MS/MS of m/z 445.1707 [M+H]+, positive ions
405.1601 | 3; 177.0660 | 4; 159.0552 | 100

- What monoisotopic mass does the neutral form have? 444.1634
- Composition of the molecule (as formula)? C20H19F3N8O
- Precursor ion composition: C20H20F3N8O+
- Substructures: amide; benzene ring; pyrazole; trifluoromethyl
- Which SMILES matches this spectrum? Cn1nc(C(=O)N2CCCN(c3ccc4nnc(C(F)(F)F)n4n3)CC2)c2ccccc21
- Instrument: Orbitrap ID-X
- Collision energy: NCE 45
